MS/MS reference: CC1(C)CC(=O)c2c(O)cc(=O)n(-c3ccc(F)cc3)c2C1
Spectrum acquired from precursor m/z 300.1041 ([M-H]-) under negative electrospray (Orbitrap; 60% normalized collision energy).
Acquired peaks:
strong (>30%): 284.074
medium (5-30%): 240.083 214.105
